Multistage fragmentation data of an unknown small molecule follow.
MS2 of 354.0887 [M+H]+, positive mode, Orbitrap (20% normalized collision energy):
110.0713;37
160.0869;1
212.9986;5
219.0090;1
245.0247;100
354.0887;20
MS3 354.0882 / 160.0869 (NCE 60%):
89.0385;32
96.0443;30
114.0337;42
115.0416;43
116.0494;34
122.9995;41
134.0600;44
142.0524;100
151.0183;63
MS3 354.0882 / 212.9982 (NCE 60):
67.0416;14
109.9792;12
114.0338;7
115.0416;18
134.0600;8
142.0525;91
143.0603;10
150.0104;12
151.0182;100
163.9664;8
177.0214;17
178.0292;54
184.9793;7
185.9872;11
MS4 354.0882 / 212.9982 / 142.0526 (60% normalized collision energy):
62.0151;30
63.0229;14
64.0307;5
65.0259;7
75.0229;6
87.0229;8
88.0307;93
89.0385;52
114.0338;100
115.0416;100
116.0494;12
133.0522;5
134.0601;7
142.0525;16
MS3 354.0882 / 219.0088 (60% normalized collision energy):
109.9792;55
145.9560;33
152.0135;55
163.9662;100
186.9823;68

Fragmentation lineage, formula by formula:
C15H18Cl2N5O+, minus C6H8Cl2N2O gives C9H10N3+
C15H18Cl2N5O+, minus C6H11N3O gives C9H7Cl2N2+, minus Cl2H gives C9H6N2+
C15H18Cl2N5O+, minus C7H9N3 gives C8H9Cl2N2O+
Determine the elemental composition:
C15H17Cl2N5O
Known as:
3,5-dichloro-2-[(2S,4R)-4-methoxy-2-{5H,6H,7H-pyrrolo[2,1-c][1,2,4]triazol-3-yl}pyrrolidin-1-yl]pyridine
In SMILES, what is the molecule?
COC1CC(c2nnc3n2CCC3)N(c2ncc(Cl)cc2Cl)C1
